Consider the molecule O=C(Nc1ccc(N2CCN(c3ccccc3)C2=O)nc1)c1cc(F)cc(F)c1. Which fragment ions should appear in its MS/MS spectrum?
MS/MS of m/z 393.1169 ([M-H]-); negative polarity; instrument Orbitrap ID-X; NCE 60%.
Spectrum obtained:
peak,MZ,Height (%),label
1,41.998,8,CNO-
2,93.014,45,C6H2F-
3,111.025,5,
4,113.020,100,
5,160.051,13,
